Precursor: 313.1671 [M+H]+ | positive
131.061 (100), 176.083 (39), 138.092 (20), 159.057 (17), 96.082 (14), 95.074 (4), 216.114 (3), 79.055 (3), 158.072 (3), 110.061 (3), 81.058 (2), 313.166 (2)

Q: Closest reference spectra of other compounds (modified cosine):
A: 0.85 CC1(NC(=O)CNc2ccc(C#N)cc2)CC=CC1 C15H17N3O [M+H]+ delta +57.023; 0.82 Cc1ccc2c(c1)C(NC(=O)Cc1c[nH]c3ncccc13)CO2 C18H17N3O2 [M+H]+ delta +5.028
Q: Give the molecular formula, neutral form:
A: C17H20N4O2
Q: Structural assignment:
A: CCC(NC(=O)Cc1c[nH]c2ncccc12)c1c(C)noc1C
Q: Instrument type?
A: Bruker timsTOF Pro 2
Q: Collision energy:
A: 40 eV
Q: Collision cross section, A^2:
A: 170.6
